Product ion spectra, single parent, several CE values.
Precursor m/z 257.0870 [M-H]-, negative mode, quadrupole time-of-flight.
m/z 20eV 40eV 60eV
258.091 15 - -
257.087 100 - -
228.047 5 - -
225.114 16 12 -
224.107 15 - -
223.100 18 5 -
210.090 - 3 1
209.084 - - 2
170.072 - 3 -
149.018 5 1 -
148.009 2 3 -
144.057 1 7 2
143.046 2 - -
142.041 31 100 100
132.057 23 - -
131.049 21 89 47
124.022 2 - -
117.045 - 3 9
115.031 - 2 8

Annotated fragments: 132.057 C7H6N3-; 131.049 C7H5N3-. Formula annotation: C13H14N4S. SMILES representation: CCc1nc(CNc2nc3ccccc3[nH]2)cs1.
